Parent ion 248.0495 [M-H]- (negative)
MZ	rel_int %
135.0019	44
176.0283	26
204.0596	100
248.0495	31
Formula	C11H11N3O2S
Precursor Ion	C11H10N3O2S-
Fragments	204.0596 C10H10N3S-; 176.0283 C8H6N3S-; 135.0019 C6H3N2S-
Neutral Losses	CO2 (carbon dioxide) to 204.0596
Smiles	O=C(O)C1CCCN1c1ncnc2sccc12
Instrument	Orbitrap ID-X
Collision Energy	20% (normalized)
